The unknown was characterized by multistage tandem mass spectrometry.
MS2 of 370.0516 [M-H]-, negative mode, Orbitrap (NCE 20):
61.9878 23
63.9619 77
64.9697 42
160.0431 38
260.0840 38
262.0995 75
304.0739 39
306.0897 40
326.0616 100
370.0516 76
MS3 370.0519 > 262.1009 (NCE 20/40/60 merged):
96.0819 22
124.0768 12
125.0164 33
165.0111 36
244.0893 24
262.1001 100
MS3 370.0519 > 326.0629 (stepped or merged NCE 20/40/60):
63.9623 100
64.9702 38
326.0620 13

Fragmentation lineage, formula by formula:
C16H17ClNO5S- -(CO4S)-> C15H17ClNO-
C16H17ClNO5S- -(CO2)-> C15H17ClNO3S-
Assigned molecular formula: C16H18ClNO5S. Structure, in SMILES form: O=C(O)C1CCS(=O)(=O)C12CN(C(=O)CCc1ccccc1Cl)C2.
